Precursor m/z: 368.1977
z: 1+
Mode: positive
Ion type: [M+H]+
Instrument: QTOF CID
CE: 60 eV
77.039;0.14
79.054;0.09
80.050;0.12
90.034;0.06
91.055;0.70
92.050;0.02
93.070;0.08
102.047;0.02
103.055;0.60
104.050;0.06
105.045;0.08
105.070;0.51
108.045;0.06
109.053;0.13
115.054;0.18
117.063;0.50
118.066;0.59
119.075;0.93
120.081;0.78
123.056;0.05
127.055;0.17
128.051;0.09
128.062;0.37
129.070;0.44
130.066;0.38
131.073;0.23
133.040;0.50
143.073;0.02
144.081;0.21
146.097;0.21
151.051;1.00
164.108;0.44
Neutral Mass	367.1896
Candidate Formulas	C21H25N3O3 (+2.3 ppm), C17H29F3NO2P (+4.4 ppm), C15H30ClN3O5 (+8.2 ppm), C14H30N3O6P (+8.7 ppm); 46 CHNOPSFCl formulas within 10 ppm
Formula	C21H25N3O3
Smiles	O=C(NCc1ccnc(OCC2CC2)c1)N1CCOC(c2ccccc2)C1
Name	N-{[2-(cyclopropylmethoxy)pyridin-4-yl]methyl}-2-phenylmorpholine-4-carboxamide
